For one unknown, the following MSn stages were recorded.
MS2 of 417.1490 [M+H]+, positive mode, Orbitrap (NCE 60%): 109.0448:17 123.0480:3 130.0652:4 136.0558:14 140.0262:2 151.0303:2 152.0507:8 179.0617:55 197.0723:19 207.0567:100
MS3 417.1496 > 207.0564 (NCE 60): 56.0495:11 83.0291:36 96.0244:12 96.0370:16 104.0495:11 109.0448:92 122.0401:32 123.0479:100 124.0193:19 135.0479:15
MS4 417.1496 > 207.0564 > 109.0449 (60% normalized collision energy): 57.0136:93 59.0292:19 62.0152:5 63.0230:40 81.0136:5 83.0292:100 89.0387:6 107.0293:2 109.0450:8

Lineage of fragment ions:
C21H23ClFN4O2+ -(C11H15ClN2)-> C10H8FN2O2+
{"formula": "C21H22ClFN4O2", "smiles": "O=C(c1cc(N2CCNC2=O)ccc1F)N1CCCN(c2ccccc2Cl)CC1"}
